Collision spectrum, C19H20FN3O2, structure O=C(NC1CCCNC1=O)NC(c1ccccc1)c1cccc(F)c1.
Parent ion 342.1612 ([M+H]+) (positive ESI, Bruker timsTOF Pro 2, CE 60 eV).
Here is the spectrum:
Peak: 70.066 / 15
Peak: 97.077 / 5
Peak: 115.087 / 8
Peak: 152.062 / 3
Peak: 159.061 / 3
Peak: 165.070 / 100
Peak: 170.054 / 14
Peak: 183.061 / 39
Peak: 184.068 / 20
Peak: 185.076 / 7
